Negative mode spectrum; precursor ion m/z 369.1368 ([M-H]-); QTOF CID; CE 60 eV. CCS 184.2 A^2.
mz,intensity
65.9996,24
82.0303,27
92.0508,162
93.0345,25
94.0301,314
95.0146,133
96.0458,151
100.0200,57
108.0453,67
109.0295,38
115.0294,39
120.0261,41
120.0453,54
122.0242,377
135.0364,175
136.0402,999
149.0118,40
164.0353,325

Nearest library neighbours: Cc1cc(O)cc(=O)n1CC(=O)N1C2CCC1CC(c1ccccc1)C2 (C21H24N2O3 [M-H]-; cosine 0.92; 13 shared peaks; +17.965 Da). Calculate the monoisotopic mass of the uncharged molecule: 370.1441. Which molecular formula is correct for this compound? C19H19FN4O3. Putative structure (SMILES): Cc1cc(O)cc(=O)n1CC(=O)N1CCN(c2ccc(C#N)cc2F)CC1. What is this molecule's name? 3-fluoro-4-{4-[2-(4-hydroxy-6-methyl-2-oxo-1,2-dihydropyridin-1-yl)acetyl]piperazin-1-yl}benzonitrile.
